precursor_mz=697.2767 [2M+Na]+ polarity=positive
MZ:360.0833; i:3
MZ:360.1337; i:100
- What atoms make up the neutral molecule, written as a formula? C18H24ClNO3
- Interpreted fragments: 360.1337 C18H24ClNNaO3+
- Instrument: Bruker timsTOF Pro 2
- Energy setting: stepped 20/40/60 eV
- CCS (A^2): 276.5
